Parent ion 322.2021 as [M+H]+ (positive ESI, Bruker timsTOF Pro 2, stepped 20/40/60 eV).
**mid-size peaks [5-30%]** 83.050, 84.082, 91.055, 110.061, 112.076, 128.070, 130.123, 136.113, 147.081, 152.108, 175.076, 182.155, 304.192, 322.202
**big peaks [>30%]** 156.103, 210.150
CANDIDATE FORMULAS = C19H23N5 (-1.6 ppm), C18H27NO4 (+2.5 ppm), C16H29F2NOS (+3.2 ppm), C12H28N5O3P (+5.8 ppm), C11H24FN7O3 (+7.3 ppm); 15 CHNOPSFCl formulas within 10 ppm
FORMULA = C18H27NO4
PRECURSOR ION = C18H28NO4+
FRAGMENTS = 304.192 C18H26NO3+; 210.150 C12H20NO2+; 175.076 C11H11O2+; 156.103 C8H14NO2+; 130.123 C7H16NO+
GROUPS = amide, alcohol, benzene ring, pyrrolidine
SMILES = CCOCC1CCN(C(=O)C(Oc2ccccc2)C(C)(C)O)C1
